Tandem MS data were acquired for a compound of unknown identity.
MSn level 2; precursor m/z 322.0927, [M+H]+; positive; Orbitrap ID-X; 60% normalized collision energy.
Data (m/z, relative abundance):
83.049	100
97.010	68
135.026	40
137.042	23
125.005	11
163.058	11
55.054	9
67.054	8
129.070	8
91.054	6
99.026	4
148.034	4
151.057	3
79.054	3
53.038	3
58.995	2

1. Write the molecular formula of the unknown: C16H19NO2S2
2. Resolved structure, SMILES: Cc1csc(C(=O)NC(c2cccs2)C2CCOCC2)c1
3. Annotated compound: 4-methyl-N-[(oxan-4-yl)(thiophen-2-yl)methyl]thiophene-2-carboxamide
